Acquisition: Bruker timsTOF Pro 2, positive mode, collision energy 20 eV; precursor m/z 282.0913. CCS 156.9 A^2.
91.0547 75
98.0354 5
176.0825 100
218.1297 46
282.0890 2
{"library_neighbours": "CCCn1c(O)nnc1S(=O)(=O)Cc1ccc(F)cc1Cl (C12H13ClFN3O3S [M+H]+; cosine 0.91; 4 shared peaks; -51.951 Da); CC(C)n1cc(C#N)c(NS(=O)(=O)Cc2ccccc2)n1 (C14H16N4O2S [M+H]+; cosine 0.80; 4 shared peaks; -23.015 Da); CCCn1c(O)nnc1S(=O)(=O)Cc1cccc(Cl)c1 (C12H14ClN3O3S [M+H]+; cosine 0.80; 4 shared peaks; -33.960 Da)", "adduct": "[M+H]+", "candidate_formulas": "C12H15N3O3S (+2.2 ppm), C11H17ClFNO4 (+3.6 ppm), C8H14F2N5O2P (-4.6 ppm), C9H19N3O3S2 (-9.8 ppm); 32 CHNOPSFCl formulas within 10 ppm", "formula": "C12H15N3O3S", "precursor_ion": "C12H16N3O3S+", "fragments": "98.0354 C3H4N3O+; 91.0547 C7H7+", "groups": "sulfone, benzene ring", "smiles": "CCCn1c(O)nnc1S(=O)(=O)Cc1ccccc1"}
